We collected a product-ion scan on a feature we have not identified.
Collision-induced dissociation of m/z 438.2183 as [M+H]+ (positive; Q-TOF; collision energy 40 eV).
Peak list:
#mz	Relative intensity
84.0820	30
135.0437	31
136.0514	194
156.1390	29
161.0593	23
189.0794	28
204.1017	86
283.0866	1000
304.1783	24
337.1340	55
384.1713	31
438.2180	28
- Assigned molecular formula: C20H31N5O4S
- Predicted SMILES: C1CCN(C(=O)Nc2ccc(N3CCN(S(C)(=O)=O)CC3)nc2)CC1OCC1CC1
- So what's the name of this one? 3-(cyclopropylmethoxy)-N-[6-(4-methanesulfonylpiperazin-1-yl)pyridin-3-yl]piperidine-1-carboxamide
